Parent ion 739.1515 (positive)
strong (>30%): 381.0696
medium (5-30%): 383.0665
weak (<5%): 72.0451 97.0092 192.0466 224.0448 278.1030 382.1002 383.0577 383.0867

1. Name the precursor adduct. [2M+Na]+
2. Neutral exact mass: 358.0810
3. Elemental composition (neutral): C18H18N2O2S2
4. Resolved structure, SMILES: C=CCN(Cc1cccs1)C(=O)c1ccc2c(c1)NC(=O)CCS2
5. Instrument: Bruker timsTOF Pro 2
6. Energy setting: 40 eV
7. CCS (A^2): 264.0
